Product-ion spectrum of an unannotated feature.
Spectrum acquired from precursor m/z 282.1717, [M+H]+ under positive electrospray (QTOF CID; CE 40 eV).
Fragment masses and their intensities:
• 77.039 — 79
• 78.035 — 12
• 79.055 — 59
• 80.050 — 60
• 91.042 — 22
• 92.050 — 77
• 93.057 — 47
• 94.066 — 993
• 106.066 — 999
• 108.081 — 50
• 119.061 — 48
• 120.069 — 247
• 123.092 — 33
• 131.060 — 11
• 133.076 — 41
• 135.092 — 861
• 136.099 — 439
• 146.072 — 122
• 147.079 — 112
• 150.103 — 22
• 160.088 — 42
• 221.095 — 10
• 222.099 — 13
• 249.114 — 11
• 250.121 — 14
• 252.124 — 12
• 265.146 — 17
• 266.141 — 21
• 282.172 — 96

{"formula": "C16H19N5", "smiles": "CN(C)c1cccc(CNc2nc3ccccc3n2C)n1"}
